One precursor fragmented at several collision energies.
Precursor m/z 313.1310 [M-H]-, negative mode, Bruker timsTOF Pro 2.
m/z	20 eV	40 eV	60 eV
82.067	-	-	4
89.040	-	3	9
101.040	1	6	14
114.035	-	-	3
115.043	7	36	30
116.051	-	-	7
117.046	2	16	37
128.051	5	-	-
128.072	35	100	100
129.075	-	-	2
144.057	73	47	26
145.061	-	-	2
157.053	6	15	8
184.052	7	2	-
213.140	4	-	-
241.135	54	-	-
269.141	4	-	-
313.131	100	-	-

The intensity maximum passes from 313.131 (C16H17N4O3-) at low energy to 128.072 (C6H10NO2-) at high energy.
fragments: 144.057 C8H6N3-, 128.072 C6H10NO2-, 115.043 C8H5N-
formula: C16H18N4O3
smiles: CC1(C(=O)O)CCCN1C(=O)Cn1cc(-c2ccccc2)nn1
